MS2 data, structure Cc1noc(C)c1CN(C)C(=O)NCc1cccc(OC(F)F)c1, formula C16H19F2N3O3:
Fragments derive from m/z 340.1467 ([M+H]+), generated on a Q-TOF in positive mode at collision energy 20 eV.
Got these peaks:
340.1466/13 = C16H20F2N3O3+
320.1406/100 = C16H19FN3O3+
289.0987/5 = C15H14FN2O3+
211.0885/2
199.0874/8
186.0920/20
185.1075/3
158.0969/4
144.0820/2
141.1023/2 = C7H13N2O+
110.0605/3 = C6H8NO+
Ion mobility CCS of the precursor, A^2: 166.5
